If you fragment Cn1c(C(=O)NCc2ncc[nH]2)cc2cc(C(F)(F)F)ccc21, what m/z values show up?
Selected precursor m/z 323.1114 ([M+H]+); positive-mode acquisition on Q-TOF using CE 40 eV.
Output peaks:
(226.048 100), (200.068 4), (198.053 12), (157.026 31), (81.045 23)
